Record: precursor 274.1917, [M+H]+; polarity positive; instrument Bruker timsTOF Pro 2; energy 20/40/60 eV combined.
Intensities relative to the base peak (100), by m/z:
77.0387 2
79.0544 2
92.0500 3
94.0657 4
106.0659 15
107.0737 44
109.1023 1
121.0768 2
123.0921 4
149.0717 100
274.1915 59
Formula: C16H23N3O
Smiles: Cc1ccc(CNC(=O)NCC2CCCC3CC23)cn1
Name: 3-({bicyclo[4.1.0]heptan-2-yl}methyl)-1-[(6-methylpyridin-3-yl)methyl]urea
